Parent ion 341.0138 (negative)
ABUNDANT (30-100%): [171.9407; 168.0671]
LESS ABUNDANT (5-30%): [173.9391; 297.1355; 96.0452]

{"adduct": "[M-H]-", "formula": "C13H15BrN2O4", "rdbe": "7", "groups": "carboxylic acid; amide; pyridine; pyrrolidine; aryl bromide", "smiles": "O=C(O)C1CCCN1C(=O)CCn1cc(Br)ccc1=O", "instrument": "Bruker timsTOF Pro 2", "collision_energy": "20 eV", "ccs": "251.5"}
